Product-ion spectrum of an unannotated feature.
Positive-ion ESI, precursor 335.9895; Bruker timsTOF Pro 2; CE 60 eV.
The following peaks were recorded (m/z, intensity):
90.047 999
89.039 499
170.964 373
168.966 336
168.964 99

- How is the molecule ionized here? [M+H]+
- So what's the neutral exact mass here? 334.9827
- formula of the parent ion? C11H15BrNO4S+
- Which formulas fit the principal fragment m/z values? 168.964 C7H6Br+; 90.047 C7H6+; 89.039 C7H5+
- m/z 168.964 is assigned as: C7H6Br+
- Which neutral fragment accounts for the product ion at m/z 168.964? C4H9NO4S
- State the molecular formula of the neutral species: C11H14BrNO4S
- How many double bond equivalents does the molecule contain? 5
- What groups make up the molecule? carboxylic acid, sulfonamide, benzene ring, aryl bromide
- Annotated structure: Cc1cccc(S(=O)(=O)N(C)CCC(=O)O)c1Br
- Substance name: 3-(N-methyl-2-bromo-3-methylbenzenesulfonamido)propanoic acid
